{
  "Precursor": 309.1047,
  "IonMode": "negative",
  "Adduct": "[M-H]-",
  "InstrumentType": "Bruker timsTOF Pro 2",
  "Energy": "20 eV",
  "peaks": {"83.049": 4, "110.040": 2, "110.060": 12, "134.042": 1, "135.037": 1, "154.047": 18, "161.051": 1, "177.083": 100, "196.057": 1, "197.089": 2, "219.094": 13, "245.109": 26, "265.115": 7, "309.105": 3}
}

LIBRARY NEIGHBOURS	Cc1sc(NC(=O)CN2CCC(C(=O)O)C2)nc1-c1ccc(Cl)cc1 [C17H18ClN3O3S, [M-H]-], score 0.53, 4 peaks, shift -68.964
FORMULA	C15H16F2N2O3
SMILES	O=C(O)C1(C(=O)N2CCN(c3cc(F)ccc3F)CC2)CC1
